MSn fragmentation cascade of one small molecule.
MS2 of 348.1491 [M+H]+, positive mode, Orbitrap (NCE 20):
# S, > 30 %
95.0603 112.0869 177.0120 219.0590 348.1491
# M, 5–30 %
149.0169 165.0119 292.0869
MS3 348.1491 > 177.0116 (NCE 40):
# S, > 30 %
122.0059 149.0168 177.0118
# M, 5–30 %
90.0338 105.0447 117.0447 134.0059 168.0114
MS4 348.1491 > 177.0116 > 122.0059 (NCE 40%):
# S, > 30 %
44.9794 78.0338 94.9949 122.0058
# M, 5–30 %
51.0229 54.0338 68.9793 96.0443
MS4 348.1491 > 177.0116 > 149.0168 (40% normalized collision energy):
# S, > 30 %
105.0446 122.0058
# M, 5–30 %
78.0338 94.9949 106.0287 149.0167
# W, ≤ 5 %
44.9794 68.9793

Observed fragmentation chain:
C16H22N5O2S+ -(C8H17N3O)-> C8H5N2OS+ -(C2HNO)-> C6H4NS+
C16H22N5O2S+ -(C8H17N3O)-> C8H5N2OS+ -(CO)-> C7H5N2S+
formula	C16H21N5O2S
smiles	C(CC)CNc1cc(C#N)ccc1S(=O)(=O)NCCc1cn[nH]c1
